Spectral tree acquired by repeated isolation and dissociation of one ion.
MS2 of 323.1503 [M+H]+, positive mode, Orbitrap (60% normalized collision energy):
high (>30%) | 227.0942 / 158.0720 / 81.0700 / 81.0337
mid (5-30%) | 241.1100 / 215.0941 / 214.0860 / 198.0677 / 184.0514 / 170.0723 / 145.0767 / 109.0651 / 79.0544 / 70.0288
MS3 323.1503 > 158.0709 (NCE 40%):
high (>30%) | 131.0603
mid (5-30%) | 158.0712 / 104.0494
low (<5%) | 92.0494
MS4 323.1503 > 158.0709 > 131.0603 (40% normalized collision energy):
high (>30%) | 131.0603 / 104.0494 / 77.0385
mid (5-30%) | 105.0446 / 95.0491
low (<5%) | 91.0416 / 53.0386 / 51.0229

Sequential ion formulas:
C18H19N4O2+ -(C9H11NO2)-> C9H8N3+ -(CHN)-> C8H7N2+
Give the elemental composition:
C18H18N4O2
SMILES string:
CC(Cc1ccco1)N1CC(O)=C(c2nc3ccccc3[nH]2)C1=N
